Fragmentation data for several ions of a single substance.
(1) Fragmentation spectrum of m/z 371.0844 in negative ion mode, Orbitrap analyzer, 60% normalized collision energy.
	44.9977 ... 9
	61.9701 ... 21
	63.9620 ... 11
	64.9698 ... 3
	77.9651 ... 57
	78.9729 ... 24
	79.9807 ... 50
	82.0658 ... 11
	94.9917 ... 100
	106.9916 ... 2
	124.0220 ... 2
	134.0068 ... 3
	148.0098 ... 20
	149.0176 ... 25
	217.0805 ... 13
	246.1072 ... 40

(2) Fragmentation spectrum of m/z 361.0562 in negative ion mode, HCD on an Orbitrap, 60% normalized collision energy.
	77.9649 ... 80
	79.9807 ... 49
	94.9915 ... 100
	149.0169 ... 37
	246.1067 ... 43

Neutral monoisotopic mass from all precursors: 326.0862 from 371.0844 as [M+HCOO]-, 326.0868 from 361.0562 as [M+Cl]-.
{"formula": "C13H18N4O2S2", "fragments": "from the [M+HCOO]- precursor, 246.1072 C13H16N3S-, 149.0176 C7H5N2S-, 94.9917 H3N2O2S-, 79.9807 H2NO2S-, 77.9651 NO2S-", "smiles": "NS(=O)(=O)NCC1CCCN(c2nc3ccccc3s2)C1"}
